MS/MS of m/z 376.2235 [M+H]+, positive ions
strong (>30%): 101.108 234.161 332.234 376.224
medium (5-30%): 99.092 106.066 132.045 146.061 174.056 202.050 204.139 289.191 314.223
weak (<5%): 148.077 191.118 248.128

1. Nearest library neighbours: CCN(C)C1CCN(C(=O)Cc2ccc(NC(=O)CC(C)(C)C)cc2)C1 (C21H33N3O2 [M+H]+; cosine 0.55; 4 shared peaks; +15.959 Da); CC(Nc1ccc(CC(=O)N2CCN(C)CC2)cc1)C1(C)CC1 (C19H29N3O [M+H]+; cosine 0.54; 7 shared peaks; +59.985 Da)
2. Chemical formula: C20H29N3O4
3. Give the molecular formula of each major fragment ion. 332.234 C19H30N3O2+, 234.161 C13H20N3O+, 101.108 C5H13N2+
4. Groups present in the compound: carboxylic acid, amide, tertiary amine, benzene ring, piperazine
5. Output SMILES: CN1CCN(C(=O)Cc2cccc(NC(=O)C(C(=O)O)C(C)(C)C)c2)CC1
6. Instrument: Bruker timsTOF Pro 2
7. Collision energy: 20/40/60 eV combined
8. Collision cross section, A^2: 187.5
